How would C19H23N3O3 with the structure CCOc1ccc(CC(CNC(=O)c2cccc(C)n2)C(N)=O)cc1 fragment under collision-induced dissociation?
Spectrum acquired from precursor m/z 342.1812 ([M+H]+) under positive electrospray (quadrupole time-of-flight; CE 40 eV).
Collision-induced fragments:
intense [above 30% of base peak]: 92.051 [C6H6N+], 107.050 [C7H7O+], 120.045 [C7H6NO+], 133.065 [C9H9O+], 135.081 [C9H11O+], 161.061 [C10H9O2+], 189.092 [C12H13O2+]
moderate [5-30%]: 105.071 [C8H9+], 137.072 [C7H9N2O+], 149.072 [C8H9N2O+]
faint [below 5%]: 115.055 [C9H7+], 161.097 [C11H13O+]
